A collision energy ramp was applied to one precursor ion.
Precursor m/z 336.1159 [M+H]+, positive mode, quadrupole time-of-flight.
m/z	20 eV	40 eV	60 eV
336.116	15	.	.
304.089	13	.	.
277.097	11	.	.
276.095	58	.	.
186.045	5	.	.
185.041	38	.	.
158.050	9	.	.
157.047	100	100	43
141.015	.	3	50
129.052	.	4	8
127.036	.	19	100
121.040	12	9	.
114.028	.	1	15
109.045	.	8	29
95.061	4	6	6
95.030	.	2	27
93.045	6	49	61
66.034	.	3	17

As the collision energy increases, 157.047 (C8H7F2O+) gives way to 127.036 (C7H5F2+) as the dominant ion.
FRAGMENTS: 304.089 C15H12F2N3O2+; 276.095 C14H12F2N3O+; 185.041 C9H7F2O2+; 157.047 C8H7F2O+; 141.015 C7H3F2O+; 127.036 C7H5F2+
FORMULA: C16H15F2N3O3
SMILES: COC(=O)C(c1cc(F)ccc1F)N(C)C(=O)c1cnc(C)cn1
NAME: methyl 2-(2,5-difluorophenyl)-2-[N-methyl-1-(5-methylpyrazin-2-yl)formamido]acetate
